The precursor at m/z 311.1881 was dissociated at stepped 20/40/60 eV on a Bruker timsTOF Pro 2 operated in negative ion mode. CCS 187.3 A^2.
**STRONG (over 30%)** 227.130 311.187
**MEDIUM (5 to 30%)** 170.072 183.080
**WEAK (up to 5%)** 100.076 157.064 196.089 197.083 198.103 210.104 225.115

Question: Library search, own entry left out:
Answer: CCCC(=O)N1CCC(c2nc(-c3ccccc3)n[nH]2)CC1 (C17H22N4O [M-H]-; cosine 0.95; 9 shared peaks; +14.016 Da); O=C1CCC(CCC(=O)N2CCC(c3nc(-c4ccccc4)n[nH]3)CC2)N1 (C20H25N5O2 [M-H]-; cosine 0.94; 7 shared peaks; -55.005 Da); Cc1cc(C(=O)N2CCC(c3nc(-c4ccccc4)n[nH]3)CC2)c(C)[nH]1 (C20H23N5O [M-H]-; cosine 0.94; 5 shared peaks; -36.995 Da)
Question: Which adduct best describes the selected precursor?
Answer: [M-H]-
Question: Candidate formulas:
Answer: C18H24N4O (+1.2 ppm), C10H28N6O3S (+3.3 ppm), C16H29N2O2P (-4.1 ppm), C17H29ClN2O (-4.7 ppm), C13H30FN2O3P (-7.8 ppm); 21 CHNOPSFCl formulas within 10 ppm
Question: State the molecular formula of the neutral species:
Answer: C18H24N4O
Question: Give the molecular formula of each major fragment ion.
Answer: 227.130 C13H15N4-, 225.115 C13H13N4-, 198.103 C12H12N3-, 170.072 C10H8N3-
Question: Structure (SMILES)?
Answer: CCCCC(=O)N1CCC(c2nc(-c3ccccc3)n[nH]2)CC1
